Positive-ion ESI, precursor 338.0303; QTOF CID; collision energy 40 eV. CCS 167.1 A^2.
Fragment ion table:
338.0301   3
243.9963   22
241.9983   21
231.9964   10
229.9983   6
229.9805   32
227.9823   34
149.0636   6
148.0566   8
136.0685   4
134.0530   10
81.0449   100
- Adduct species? [M+H]+
- m/z 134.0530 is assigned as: C9H7F+
- How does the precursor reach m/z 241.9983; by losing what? C4H4N2O
- Predicted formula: C14H13BrFN3O
- Moieties: amide; benzene ring; pyrazole; aryl fluoride; aryl bromide
- Suggested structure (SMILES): c12c(Br)ccc(F)c1CN(C(=O)Cn1cccn1)CC2
- Compound: 1-(5-bromo-8-fluoro-1,2,3,4-tetrahydroisoquinolin-2-yl)-2-(1H-pyrazol-1-yl)ethan-1-one
